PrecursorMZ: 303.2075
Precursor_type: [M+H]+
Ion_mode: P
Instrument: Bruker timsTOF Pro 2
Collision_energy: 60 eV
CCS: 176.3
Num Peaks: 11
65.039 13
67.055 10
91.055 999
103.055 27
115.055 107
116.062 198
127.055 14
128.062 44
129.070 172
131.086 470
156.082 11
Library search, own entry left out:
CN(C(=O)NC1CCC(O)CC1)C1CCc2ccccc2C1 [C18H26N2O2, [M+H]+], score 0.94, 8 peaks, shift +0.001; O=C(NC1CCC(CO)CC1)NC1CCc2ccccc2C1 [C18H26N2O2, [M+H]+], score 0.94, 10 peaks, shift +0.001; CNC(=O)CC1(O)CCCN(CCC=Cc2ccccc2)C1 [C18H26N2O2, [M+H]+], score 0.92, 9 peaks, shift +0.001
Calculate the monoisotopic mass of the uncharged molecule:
302.1994
Possible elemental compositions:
C18H26N2O2 (+2.6 ppm), C17H31ClO2 (-3.4 ppm), C13H27ClN6 (+5.5 ppm); 11 CHNOPSFCl formulas within 10 ppm
MolecularFormula:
C18H26N2O2
Which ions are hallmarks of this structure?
91.055 = benzyl/tropylium
2D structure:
CCOC1CCCC1NC(=O)N1Cc2ccccc2CC1C
